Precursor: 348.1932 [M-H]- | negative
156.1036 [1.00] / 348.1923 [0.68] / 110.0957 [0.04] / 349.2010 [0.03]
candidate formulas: C18H27N3O4 (+0.9 ppm), C21H26F3N (-3.6 ppm), C19H28FN3S (+4.8 ppm), C18H27F4NO (-6.9 ppm), C16H26F3N3O2 (+7.9 ppm); 28 CHNOPSFCl formulas within 10 ppm
formula: C18H27N3O4
smiles: O=C(O)CCC1CCCCN1C(=O)CCc1nc(C2CCCC2)no1
instrument: Bruker timsTOF Pro 2
collision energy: 20/40/60 eV combined
ccs: 200.4
